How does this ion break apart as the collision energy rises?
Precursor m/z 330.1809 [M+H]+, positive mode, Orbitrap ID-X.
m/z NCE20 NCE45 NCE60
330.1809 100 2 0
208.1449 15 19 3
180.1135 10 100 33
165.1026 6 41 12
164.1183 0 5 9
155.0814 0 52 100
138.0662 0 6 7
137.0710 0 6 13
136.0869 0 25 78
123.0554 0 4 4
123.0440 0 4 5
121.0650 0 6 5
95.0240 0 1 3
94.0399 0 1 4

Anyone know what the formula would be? C18H23N3O3
Deduced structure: CCn1nc(C(C)C)cc1C(=O)N1CCOc2cc(O)ccc2C1
Compound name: 4-[1-ethyl-3-(propan-2-yl)-1H-pyrazole-5-carbonyl]-2,3,4,5-tetrahydro-1,4-benzoxazepin-8-ol
